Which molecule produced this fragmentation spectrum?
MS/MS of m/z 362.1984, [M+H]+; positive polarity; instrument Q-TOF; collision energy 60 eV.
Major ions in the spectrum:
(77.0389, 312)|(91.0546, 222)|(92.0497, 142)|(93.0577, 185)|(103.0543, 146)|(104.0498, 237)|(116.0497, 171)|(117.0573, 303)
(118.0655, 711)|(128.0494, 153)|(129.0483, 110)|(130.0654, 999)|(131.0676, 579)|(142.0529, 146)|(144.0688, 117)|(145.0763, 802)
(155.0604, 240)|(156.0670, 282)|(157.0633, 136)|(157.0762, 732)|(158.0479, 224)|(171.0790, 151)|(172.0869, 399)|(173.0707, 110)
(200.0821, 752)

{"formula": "C21H23N5O", "smiles": "Cc1c(NC(=O)N2CCC(Nc3ccccc3)C2)cnn1-c1ccccc1", "name": "N-(5-methyl-1-phenyl-1H-pyrazol-4-yl)-3-(phenylamino)pyrrolidine-1-carboxamide"}
